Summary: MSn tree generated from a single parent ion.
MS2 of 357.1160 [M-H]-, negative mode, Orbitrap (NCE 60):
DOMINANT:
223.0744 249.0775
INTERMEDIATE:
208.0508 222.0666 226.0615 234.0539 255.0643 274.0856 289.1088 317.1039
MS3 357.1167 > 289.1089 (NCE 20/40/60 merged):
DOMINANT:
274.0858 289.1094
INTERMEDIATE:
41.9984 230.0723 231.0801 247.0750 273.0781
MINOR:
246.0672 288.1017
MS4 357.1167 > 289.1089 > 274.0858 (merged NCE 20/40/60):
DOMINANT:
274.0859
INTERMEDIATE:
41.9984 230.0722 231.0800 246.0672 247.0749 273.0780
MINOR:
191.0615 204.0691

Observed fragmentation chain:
C18H15F2N4O2- -(CH2F2O)-> C17H13N4O- -(CH3)-> C16H10N4O-
Give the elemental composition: C18H16F2N4O2. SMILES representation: Cn1c(=O)[nH]c2ncc(-c3cccc(C(=O)NC4(C(F)F)CC4)c3)cc21.
